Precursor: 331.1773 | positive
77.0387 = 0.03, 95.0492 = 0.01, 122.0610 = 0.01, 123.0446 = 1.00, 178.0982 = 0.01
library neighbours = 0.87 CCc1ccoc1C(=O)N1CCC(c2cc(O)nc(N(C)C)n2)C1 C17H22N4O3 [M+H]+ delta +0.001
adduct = [M+H]+
neutral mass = 330.1692
formula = C17H22N4O3
smiles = Cc1cc(C)c(C(=O)N2CCC(c3cc(O)nc(N(C)C)n3)C2)o1
instrument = Bruker timsTOF Pro 2
collision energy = 60 eV
ccs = 177.2
